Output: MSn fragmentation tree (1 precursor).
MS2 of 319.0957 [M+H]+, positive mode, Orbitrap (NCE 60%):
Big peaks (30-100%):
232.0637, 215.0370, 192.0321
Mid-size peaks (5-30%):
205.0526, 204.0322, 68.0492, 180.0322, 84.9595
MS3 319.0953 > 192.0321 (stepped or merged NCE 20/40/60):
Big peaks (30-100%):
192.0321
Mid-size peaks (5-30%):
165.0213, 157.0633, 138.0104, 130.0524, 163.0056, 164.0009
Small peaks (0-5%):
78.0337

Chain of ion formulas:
C15H16ClN4O2+ -(C6H9NO2)-> C9H7ClN3+
Which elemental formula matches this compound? C15H15ClN4O2. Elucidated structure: O=C1OCCN1C1CCN(c2ncnc3ccc(Cl)cc23)C1.
